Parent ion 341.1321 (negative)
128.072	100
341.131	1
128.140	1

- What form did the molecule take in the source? [M-H]-
- MONOISOTOPIC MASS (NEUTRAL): 342.1391
- State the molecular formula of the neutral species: C16H20F2N2O4
- Total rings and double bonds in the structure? 7
- Report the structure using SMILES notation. CC(NC(=O)N1CCC(C(=O)O)CC1)c1cccc(OC(F)F)c1
- What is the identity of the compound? 1-({1-[3-(difluoromethoxy)phenyl]ethyl}carbamoyl)piperidine-4-carboxylic acid
- Instrument: Bruker timsTOF Pro 2
- CE: stepped 20/40/60 eV
- Collision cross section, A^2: 172.6
